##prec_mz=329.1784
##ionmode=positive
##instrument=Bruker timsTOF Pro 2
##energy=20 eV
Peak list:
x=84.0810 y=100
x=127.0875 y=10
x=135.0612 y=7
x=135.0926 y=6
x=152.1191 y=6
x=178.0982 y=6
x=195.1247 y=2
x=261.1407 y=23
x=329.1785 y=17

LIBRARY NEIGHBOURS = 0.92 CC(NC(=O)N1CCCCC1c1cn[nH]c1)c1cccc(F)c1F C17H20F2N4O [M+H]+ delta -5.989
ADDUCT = [M+H]+
FORMULA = C18H21FN4O
FRAGMENTS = 261.1407 C15H18FN2O+, 178.0982 C9H12N3O+, 135.0612 C9H8F+, 127.0875 C6H11N2O+, 84.0810 C5H10N+
SMILES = O=C(NC1CCc2c(F)cccc21)N1CCCCC1c1cn[nH]c1
